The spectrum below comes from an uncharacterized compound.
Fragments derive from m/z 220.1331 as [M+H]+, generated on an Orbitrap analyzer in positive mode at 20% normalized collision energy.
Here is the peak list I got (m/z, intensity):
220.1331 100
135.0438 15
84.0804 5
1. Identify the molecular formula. C13H17NO2
2. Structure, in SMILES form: O=C(O)c1ccc(CN2CCCCC2)cc1
